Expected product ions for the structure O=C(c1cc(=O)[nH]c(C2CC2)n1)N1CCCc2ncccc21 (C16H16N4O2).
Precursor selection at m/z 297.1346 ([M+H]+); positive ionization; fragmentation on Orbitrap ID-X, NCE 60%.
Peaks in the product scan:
# small [up to 5%]
93.0571, 161.0710
# medium [5 to 30%]
68.0492, 106.0649, 107.0727, 119.0602, 135.0915, 157.0760, 175.0867, 202.0976
# large [over 30%]
133.0759, 134.0837
